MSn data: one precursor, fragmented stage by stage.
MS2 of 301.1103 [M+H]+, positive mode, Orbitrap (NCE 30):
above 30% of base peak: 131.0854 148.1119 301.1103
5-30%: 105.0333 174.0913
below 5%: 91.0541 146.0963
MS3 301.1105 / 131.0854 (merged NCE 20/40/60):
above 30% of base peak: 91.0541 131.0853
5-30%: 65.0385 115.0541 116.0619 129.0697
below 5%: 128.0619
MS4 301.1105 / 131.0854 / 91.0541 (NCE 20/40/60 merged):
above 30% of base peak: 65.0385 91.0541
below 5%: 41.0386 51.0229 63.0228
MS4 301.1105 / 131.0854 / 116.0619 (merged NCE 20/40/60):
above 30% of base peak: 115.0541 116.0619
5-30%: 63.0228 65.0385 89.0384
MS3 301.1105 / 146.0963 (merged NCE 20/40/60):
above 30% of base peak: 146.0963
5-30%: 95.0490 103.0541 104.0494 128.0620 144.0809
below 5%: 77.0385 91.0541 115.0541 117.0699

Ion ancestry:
C17H18ClN2O+, minus C7H7ClN2O gives C10H11+, minus C3H4 gives C7H7+
C17H18ClN2O+, minus C7H7ClN2O gives C10H11+, minus CH3 gives C9H8+
C17H18ClN2O+, minus C7H6ClNO gives C10H12N+
1. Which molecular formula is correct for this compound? C17H17ClN2O
2. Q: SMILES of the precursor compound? O=C(Nc1ccc(Cl)cc1)N1CCC(c2ccccc2)C1
